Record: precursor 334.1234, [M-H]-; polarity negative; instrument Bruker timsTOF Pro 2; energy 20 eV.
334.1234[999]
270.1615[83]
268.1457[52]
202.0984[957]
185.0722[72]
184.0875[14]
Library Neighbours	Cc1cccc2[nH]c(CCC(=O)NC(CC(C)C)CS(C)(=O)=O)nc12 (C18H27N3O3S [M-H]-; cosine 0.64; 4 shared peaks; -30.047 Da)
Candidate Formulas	C16H21N3O3S (+0.9 ppm), C17H22NO4P (+6.1 ppm), C8H20ClF2N7O3 (+6.7 ppm), C13H25N3O3S2 (-9.1 ppm); 57 CHNOPSFCl formulas within 10 ppm
Formula	C16H21N3O3S
Fragments	270.1615 C16H20N3O-, 268.1457 C16H18N3O-, 202.0984 C11H12N3O-, 185.0722 C11H9N2O-
Smiles	Cc1cccc2[nH]c(CCC(=O)NCC3CCCS3(=O)=O)nc12
